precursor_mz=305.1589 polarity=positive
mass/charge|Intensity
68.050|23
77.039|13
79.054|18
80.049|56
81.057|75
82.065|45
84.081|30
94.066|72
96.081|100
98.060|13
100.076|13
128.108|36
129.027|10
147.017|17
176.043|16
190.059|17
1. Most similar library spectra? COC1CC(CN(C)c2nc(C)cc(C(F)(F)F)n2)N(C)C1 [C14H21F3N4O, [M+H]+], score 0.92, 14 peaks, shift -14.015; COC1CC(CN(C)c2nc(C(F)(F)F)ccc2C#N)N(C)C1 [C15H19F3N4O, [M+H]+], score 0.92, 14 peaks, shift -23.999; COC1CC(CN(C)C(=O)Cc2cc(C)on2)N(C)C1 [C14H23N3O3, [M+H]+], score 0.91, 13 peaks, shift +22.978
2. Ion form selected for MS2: [M+H]+
3. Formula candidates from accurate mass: C13H19F3N4O (+1.7 ppm), C11H24N6S2 (+4.1 ppm), C15H28O2S2 (-4.8 ppm), C10H20N6O5 (+6.9 ppm); 23 CHNOPSFCl formulas within 10 ppm
4. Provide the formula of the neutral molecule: C13H19F3N4O
5. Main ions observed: 128.108 C7H14NO+; 96.081 C6H10N+; 94.066 C6H8N+; 84.081 C5H10N+; 82.065 C5H8N+; 80.049 C5H6N+; 79.054 C6H7+; 68.050 C4H6N+
6. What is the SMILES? COC1CC(CN(C)c2nccc(C(F)(F)F)n2)N(C)C1
7. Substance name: N-{[(2S,4S)-4-methoxy-1-methylpyrrolidin-2-yl]methyl}-N-methyl-4-(trifluoromethyl)pyrimidin-2-amine
8. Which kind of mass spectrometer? Bruker timsTOF Pro 2
9. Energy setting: 60 eV
10. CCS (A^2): 155.9
